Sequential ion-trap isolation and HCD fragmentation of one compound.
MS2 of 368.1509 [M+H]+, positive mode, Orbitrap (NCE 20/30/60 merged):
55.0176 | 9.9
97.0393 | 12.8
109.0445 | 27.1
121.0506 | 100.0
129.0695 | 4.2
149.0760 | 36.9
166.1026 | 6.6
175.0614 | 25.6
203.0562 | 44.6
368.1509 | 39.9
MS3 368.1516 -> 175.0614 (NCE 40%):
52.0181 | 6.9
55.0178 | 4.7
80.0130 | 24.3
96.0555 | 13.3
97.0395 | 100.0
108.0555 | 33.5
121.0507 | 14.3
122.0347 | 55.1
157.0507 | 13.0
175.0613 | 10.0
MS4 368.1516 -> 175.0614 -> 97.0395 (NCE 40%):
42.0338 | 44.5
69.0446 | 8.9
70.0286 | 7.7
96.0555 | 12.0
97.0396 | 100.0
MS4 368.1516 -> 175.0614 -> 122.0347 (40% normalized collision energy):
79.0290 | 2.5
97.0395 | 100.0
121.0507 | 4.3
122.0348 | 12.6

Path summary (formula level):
C19H19FN5O2+ -(C11H12FNO)-> C8H7N4O+ -(C4H2N2)-> C4H5N2O+
C19H19FN5O2+ -(C11H12FNO)-> C8H7N4O+ -(C3H3N)-> C5H4N3O+
Chemical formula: C19H18FN5O2. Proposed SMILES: c1ccnc(-c2noc(CCC(=O)N3CCCC3c3cccc(F)c3)n2)n1.
